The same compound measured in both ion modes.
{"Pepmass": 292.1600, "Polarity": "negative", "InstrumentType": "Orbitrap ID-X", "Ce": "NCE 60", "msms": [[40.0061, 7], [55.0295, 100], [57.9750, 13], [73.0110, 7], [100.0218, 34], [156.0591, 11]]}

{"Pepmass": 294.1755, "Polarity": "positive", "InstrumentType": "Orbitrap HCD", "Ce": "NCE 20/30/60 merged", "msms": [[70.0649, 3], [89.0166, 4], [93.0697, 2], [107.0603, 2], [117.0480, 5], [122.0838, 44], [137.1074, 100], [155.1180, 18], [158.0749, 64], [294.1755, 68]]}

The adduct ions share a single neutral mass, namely 293.1673 from 292.1600 as [M-H]-, 293.1682 from 294.1755 as [M+H]+.
- Which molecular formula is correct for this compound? C14H23N5S
- Tentative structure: CCCc1nsc(N(C)Cc2cc(C(C)(C)C)n[nH]2)n1
